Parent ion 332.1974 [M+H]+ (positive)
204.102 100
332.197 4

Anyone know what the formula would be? C18H25N3O3. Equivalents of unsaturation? 8. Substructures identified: amide, lactam, aniline nitrogen, benzene ring, morpholine. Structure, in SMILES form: c1(C)cc(C(=O)NC2CCC(=O)NC2C)ccc1N1CCOCC1. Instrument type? Bruker timsTOF Pro 2. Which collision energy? 20 eV. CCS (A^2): 192.2.
